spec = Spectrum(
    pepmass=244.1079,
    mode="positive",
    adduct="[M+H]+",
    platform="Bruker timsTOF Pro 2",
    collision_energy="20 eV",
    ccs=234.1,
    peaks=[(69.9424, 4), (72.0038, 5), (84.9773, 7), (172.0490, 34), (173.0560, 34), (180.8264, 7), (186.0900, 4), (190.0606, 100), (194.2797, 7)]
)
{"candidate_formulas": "C13H13N3O2 (-0.6 ppm), C8H14ClN7 (+2.9 ppm), C8H16F3N3S (-4.4 ppm), C7H18ClN3O4 (+8.4 ppm), C6H18N3O5P (+9.1 ppm); 14 CHNOPSFCl formulas within 10 ppm", "formula": "C13H13N3O2", "precursor_ion": "C13H14N3O2+", "smiles": "C=CC(C)OC(=O)c1cccc(-n2cccn2)n1", "name": "but-3-en-2-yl 6-(1H-pyrazol-1-yl)pyridine-2-carboxylate"}
